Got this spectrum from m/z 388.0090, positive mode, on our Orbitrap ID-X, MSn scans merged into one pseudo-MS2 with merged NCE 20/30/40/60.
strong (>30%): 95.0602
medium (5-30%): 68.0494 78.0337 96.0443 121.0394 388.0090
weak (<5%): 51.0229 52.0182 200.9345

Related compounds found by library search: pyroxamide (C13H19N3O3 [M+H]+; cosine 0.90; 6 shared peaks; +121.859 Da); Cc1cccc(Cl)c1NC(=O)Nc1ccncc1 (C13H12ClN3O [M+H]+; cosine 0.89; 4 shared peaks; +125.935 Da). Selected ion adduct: [M+H]+. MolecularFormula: C17H11BrFN3O2. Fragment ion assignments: 121.0394 C6H5N2O+; 96.0443 C5H6NO+; 95.0602 C5H7N2+; 78.0337 C5H4N+; 68.0494 C4H6N+. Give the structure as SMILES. O=C(Nc1cccnc1)c1cc(C(=O)c2c(F)cccc2Br)c[nH]1. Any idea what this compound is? ERK5-IN-2.
